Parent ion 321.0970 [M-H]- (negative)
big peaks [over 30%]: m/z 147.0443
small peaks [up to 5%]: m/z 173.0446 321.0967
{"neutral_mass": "322.1053", "candidate_formulas": "C13H10N10O (+1.2 ppm), C16H18O7 (-3.0 ppm), C8H20ClFN4O6 (-3.9 ppm); 32 CHNOPSFCl formulas within 5 ppm", "formula": "C16H18O7", "groups": "carboxylic acid; ester; alcohol; benzene ring", "smiles": "O=C(C=Cc1ccccc1)OC1CC(O)(C(=O)O)CC(O)C1O", "name": "5-O-Cinnamoylquinic acid", "instrument": "Orbitrap ID-X", "collision_energy": "NCE 20%"}
